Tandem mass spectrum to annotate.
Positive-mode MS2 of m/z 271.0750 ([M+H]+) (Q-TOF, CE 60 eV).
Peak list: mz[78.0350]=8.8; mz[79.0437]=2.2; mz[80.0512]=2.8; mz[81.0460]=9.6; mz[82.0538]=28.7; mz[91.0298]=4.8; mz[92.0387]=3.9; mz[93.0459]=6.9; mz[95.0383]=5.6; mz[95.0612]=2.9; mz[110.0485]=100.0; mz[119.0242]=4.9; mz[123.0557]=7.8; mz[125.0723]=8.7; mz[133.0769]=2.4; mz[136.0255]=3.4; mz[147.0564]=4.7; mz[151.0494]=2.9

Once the [M+H]+ adduct is accounted for, M = 271.0750 - 1.0073 = 270.0677 Da.
40 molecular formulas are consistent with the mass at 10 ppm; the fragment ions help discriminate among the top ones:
C11H14N2O4S +1.1 ppm, 100%
C6H9F3N6O3 -4.1 ppm, 100%
C11H11FN2O5 +9.3 ppm, 100%
Equal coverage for C11H14N2O4S and C6H9F3N6O3 in the MS/MS; the formula we report is C11H14N2O4S (+1.1 ppm, RDBE 6).
Working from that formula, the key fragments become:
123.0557 C6H7N2O+, loss of C5H8O3S
110.0485 C5H6N2O+, loss of C6H9O3S
82.0538 C4H6N2+, loss of C7H9O4S
81.0460 C4H5N2+, loss of C7H10O4S
78.0350 C5H4N+, loss of C6H11NO4S
Candidate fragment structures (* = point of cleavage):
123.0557 *Nc1cccnc1OC
110.0485 *Nc1cccnc1O*
78.0350 *c1cccnc1*
The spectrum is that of N-(2-methoxypyridin-3-yl)-1,1-dioxo-1lambda6-thiolane-3-carboxamide, C11H14N2O4S, SMILES COc1ncccc1NC(=O)C1CCS(=O)(=O)C1.
